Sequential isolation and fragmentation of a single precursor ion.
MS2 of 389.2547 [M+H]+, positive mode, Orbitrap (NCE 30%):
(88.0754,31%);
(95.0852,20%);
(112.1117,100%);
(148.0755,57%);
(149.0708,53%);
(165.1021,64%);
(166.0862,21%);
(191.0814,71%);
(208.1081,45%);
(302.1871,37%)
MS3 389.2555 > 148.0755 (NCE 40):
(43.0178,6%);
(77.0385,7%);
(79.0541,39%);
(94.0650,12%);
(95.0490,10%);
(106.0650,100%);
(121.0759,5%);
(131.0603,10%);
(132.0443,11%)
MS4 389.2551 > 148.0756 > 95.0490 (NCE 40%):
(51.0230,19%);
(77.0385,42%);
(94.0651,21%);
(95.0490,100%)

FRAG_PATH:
C21H33N4O3+ -(C12H23N3O2)-> C9H10NO+ -(C3H3N)-> C6H7O+
FORMULA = C21H32N4O3
SMILES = CC(=O)Nc1cccc(CNC(=O)NCC2(N3CCOCC3)CCCCC2)c1
